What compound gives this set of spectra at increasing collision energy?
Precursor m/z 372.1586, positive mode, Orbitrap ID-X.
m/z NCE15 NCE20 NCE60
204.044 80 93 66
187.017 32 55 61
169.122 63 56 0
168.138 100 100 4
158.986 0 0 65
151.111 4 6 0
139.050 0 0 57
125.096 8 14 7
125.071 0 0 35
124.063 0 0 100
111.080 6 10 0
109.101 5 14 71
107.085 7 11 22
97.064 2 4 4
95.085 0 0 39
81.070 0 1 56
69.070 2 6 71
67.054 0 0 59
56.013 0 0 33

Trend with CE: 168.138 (C10H18NO+) dominant early, 124.063 (C6H8N2O+) dominant late.
Ion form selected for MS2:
[M+H]+
What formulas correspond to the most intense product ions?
204.044 C6H10N3O3S+; 187.017 C6H7N2O3S+; 169.122 C10H17O2+; 168.138 C10H18NO+; 158.986 C4H3N2O3S+; 125.096 C8H13O+; 125.071 C6H9N2O+; 124.063 C6H8N2O+
Anyone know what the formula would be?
C16H25N3O5S
Top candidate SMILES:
CC(C)C1CC(CC(=O)NS(=O)(=O)c2cnn3c2OCCC3)CCO1
